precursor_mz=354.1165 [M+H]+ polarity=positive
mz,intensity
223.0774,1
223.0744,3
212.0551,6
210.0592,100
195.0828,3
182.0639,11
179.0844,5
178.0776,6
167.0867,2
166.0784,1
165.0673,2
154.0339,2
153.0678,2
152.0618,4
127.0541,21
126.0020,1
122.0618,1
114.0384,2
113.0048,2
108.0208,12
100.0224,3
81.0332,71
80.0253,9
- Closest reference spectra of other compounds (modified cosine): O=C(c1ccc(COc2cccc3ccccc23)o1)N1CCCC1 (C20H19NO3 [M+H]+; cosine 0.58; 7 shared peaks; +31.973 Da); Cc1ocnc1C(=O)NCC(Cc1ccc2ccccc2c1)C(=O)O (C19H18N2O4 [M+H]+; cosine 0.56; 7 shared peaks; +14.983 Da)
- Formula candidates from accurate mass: C15H22F3NOS2 (-0.8 ppm), C20H19NO3S (+1.9 ppm), C19H22Cl2FN (-6.0 ppm); 84 CHNOPSFCl formulas within 10 ppm
- What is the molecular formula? C20H19NO3S
- Report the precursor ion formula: C20H20NO3S+
- Which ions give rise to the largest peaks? 210.0592 C10H12NO2S+; 127.0541 C10H7+; 81.0332 C5H5O+
- Proposed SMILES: O=C(c1ccc(COc2ccc3ccccc3c2)o1)N1CCSCC1
- MS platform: Bruker timsTOF Pro 2
- Collision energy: stepped 20/40/60 eV
- Collision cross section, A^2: 199.0
